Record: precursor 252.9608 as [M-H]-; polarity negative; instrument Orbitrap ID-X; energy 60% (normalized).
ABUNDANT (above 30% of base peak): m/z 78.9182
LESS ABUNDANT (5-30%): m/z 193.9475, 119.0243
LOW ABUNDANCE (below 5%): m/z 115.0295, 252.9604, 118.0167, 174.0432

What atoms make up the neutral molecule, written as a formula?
C9H7BrN2O2
MS2 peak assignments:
193.9475 C7H3BrN2-, 115.0295 C7H3N2-, 78.9182 Br-
Rings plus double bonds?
7
Can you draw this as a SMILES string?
COC(=O)c1cc(Br)c2cn[nH]c2c1
